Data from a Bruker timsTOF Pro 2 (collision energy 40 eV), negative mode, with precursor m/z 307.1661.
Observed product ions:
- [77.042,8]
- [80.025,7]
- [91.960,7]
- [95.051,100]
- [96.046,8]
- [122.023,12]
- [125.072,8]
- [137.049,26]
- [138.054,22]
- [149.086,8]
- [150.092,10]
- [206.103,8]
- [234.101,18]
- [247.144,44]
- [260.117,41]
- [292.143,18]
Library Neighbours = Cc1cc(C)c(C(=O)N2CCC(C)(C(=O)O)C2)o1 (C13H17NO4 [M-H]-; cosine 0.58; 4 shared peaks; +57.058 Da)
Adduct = [M-H]-
Candidate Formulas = C16H24N2O4 (-0.7 ppm), C15H29ClO4 (-6.7 ppm), C14H21FN6O (-8.8 ppm); 23 CHNOPSFCl formulas within 10 ppm
Formula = C16H24N2O4
Smiles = CCc1occc1C(=O)NC1CCN(C(=O)CCOC)CC1
